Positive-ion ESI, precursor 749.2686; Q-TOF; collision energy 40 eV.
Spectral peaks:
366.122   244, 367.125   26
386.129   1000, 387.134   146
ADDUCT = [2M+Na]+
FORMULA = C18H19F2N3O3
PRECURSOR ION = C36H38F4N6NaO6+
